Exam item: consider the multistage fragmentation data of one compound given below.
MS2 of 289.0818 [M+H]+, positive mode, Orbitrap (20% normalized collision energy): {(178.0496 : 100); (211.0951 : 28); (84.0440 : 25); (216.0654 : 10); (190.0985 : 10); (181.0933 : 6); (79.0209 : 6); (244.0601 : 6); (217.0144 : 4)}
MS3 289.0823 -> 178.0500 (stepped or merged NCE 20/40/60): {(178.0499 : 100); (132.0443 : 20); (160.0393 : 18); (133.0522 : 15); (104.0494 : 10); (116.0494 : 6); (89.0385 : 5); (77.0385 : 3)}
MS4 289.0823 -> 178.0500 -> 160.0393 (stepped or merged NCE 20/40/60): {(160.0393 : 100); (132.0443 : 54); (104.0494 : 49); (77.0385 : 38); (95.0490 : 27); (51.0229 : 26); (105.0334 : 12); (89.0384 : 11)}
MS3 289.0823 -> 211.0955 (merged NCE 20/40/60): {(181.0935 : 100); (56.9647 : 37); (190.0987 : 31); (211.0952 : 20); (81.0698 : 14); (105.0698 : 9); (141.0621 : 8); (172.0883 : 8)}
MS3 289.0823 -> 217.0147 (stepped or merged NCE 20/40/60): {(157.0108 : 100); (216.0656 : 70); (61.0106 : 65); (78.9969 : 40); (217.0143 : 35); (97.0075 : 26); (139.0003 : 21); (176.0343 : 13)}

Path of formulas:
C14H13N2O5+ -(C5H5NO2)-> C9H8NO3+ -(H2O)-> C9H6NO2+
formula	C14H12N2O5
smiles	O=C1CCC(N2Cc3ccc(C(=O)O)cc3C2=O)C(=O)N1
